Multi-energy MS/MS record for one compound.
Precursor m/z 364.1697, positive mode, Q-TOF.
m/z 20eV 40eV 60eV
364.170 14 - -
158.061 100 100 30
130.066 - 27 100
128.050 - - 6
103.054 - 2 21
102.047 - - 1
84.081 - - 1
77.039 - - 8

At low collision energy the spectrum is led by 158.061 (C10H8NO+); at high energy, 130.066 (C9H8N+) takes over.
- Identify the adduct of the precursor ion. [M+H]+
- Chemical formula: C18H25N3O3S
- Proposed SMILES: CCN(C1CCN(C(=O)c2cccc3c2ccn3C)CC1)S(C)(=O)=O
